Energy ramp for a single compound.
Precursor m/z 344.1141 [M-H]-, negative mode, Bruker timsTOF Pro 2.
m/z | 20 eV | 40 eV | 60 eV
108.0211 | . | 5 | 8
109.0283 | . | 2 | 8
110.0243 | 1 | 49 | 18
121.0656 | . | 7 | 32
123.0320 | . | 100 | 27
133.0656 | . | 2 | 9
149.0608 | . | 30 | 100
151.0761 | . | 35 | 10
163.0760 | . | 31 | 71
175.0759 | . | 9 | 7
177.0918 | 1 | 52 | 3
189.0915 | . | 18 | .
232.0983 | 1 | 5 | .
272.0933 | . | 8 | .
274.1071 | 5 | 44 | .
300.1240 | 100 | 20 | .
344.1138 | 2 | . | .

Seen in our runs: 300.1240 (C17H18NO4-) tops the low-energy scan, 149.0608 (C9H9O2-) tops the high-energy scan.
Formula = C18H19NO6
Smiles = CC(C)(CNC(=O)c1ccc(C(=O)O)o1)c1ccc2c(c1)OCCO2
